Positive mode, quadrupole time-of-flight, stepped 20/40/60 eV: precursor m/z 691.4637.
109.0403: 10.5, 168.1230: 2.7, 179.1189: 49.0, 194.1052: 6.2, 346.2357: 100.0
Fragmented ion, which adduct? [2M+H]+. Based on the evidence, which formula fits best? C17H27N7O. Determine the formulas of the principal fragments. 346.2357 C17H28N7O+; 179.1189 C10H15N2O+; 109.0403 C5H5N2O+. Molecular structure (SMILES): CCC(CC)n1ncc(C(=O)N2CCC(c3nnc(N)[nH]3)CC2)c1C.
